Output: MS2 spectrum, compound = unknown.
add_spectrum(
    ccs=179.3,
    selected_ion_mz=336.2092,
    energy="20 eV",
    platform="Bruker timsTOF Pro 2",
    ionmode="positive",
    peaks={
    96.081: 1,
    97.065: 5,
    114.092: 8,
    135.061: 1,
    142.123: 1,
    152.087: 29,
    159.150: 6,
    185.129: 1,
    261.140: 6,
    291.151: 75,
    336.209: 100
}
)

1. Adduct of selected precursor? [M+H]+
2. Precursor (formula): C18H27FN3O2+
3. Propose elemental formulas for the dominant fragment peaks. 291.151 C16H20FN2O2+; 261.140 C15H18FN2O+; 159.150 C8H19N2O+; 152.087 C9H11FN+; 114.092 C6H12NO+; 97.065 C6H9O+
4. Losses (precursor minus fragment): C2H7N (dimethylamine or ethylamine) to 291.151
5. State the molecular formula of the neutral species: C18H26FN3O2
6. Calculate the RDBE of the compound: 7
7. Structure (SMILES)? CN(C)C1(CNC(=O)NC2CC2c2cccc(F)c2)CCOCC1
8. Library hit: 1-{[4-(dimethylamino)oxan-4-yl]methyl}-3-[2-(3-fluorophenyl)cyclopropyl]urea
